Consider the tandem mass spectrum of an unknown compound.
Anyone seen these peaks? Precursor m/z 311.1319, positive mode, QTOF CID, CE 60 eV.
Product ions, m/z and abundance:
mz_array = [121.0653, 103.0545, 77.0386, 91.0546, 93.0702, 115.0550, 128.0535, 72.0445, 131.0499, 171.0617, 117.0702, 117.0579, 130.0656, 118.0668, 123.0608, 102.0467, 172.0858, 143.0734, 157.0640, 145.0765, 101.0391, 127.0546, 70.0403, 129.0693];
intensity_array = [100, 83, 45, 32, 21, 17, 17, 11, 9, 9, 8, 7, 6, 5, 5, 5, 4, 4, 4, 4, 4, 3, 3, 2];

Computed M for [M+H]+: 311.1319 - 1.0073 = 310.1246
37 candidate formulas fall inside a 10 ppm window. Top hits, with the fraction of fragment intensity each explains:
C14H16F2N4O2 +1.6 ppm, 100%
C17H18N4S -1.9 ppm, 97%
C17H15FN4O +5.3 ppm, 96%
C14H19FN4OS -5.6 ppm, 100%
Rather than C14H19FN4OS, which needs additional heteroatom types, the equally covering C14H16F2N4O2 is selected (+1.6 ppm, RDBE 8).
Main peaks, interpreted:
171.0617 C9H9F2O+, loss of C5H8N4O
121.0653 C8H9O+, loss of C6H8F2N4O
103.0545 C8H7+, loss of C6H10F2N4O2
93.0702 C7H9+, loss of C7H8F2N4O2
91.0546 C7H7+, loss of C7H10F2N4O2; benzyl/tropylium
77.0386 C6H5+, loss of C8H12F2N4O2; phenyl
72.0445 C3H6NO+, loss of C11H11F2N3O
Everything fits CC(NC(=O)CCn1cncn1)c1cccc(OC(F)F)c1, a C14H16F2N4O2 molecule.
